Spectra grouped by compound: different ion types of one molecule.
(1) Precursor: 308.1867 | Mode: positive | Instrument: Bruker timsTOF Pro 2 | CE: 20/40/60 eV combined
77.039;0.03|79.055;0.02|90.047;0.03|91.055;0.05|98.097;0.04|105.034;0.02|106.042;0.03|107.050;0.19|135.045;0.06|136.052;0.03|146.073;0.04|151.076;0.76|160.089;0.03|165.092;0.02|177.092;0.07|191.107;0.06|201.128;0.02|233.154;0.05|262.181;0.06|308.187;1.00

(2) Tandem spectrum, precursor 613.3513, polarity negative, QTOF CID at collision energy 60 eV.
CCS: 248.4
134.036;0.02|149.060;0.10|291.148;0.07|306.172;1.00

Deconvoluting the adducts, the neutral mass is 307.1794 from 308.1867 as [M+H]+, 307.1793 from 613.3513 as [2M-H]-.
Molecular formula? C17H25NO4
Can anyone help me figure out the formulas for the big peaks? from the [2M-H]- precursor, 306.172 C17H24NO4-, 149.060 C9H9O2-
Structure, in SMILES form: COc1ccc(CCC2CCCCN2CC(=O)O)cc1OC
